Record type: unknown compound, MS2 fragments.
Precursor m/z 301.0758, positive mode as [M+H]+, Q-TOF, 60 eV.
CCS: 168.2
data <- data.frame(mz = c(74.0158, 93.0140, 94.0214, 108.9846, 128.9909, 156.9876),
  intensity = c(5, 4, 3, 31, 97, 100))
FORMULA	C13H14ClFN2O3
SMILES	O=C(O)CN1CCN(C(=O)c2c(F)cccc2Cl)CC1
